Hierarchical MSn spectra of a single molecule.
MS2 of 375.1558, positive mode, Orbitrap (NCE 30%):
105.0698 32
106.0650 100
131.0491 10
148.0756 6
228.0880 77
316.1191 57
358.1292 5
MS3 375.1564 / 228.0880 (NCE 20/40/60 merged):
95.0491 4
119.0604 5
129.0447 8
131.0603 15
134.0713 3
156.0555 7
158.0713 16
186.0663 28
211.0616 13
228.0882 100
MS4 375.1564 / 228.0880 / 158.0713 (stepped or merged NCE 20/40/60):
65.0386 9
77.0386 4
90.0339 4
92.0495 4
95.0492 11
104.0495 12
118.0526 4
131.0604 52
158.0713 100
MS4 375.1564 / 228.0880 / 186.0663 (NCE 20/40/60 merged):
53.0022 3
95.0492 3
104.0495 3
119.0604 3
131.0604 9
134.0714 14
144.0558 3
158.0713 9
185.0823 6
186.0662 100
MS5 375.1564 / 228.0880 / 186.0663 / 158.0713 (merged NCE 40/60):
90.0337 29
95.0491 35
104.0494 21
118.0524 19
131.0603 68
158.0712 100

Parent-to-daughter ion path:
C20H19N6O2+, minus C9H9NO gives C11H10N5O+, minus CH2N2 gives C10H8N3O+, minus CO gives C9H8N3+
1. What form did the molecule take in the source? [M+H]+
2. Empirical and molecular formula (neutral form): C20H18N6O2
3. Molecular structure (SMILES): NC(=O)CC(Nc1nc2c(cnn2-c2ccccc2)c(=O)[nH]1)c1ccccc1
